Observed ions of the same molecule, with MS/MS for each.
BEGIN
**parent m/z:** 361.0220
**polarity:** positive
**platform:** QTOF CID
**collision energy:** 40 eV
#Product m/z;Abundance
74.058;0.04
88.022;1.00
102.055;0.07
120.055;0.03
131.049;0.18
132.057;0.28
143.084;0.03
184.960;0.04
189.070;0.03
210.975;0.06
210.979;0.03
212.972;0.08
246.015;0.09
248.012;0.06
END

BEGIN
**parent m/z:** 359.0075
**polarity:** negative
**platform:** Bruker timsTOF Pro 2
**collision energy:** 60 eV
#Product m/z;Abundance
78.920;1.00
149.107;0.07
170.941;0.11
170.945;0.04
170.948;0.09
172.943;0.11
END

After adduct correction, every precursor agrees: 360.0147 from 361.0220 as [M+H]+, 360.0148 from 359.0075 as [M-H]-.
{"formula": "C13H17BrN2O3S", "fragments": "from the [M-H]- precursor, 170.945 C6H4BrO-, 78.920 Br-", "smiles": "O=C(NCC(O)COc1ccccc1Br)C1CSCN1"}
